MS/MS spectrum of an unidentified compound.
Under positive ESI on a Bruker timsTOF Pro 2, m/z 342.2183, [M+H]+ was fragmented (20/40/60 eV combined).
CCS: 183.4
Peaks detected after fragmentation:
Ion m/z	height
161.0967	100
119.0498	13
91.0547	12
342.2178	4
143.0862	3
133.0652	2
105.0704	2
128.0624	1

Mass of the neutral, [M+H]+ basis: 342.2183 - 1.0073 = 341.2110 Da
30 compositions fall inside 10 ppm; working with C20H27N3O2 (+2.0 ppm; RDBE 9).
Fragment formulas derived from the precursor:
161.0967 C11H13O+, loss of C9H15N3O
119.0498 C8H7O+, loss of C12H21N3O
91.0547 C7H7+, loss of C13H21N3O2; benzyl/tropylium
Interpreted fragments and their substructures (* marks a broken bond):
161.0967 *Cc1ccc2c(c1)CC(C)(C)O2
Assigned: (2S,3S)-N-[(2,2-dimethyl-2,3-dihydro-1-benzofuran-5-yl)methyl]-2-(1-ethyl-1H-imidazol-2-yl)oxolan-3-amine / C20H27N3O2 / c1cnc(C2OCCC2NCc2ccc3c(c2)CC(C)(C)O3)n1CC
